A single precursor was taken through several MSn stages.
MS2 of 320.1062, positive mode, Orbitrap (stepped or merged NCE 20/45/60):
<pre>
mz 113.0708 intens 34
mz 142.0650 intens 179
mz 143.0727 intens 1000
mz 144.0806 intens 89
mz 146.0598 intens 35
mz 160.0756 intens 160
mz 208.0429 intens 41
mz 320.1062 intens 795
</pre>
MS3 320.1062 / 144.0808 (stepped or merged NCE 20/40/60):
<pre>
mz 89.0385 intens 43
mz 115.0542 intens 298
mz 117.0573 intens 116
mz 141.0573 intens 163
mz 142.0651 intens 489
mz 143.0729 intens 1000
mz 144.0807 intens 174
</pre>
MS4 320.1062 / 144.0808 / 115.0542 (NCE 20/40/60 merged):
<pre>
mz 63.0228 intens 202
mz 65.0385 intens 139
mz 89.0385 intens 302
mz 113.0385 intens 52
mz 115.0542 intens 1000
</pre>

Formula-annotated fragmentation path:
C15H18N3O3S+, minus C5H8N2O3S gives C10H10N+, minus CH3N gives C9H7+
Ion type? [M+H]+
So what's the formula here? C15H17N3O3S
Deduced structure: CN(C1CCNC1=O)S(=O)(=O)c1ccc(C)c2ncccc12
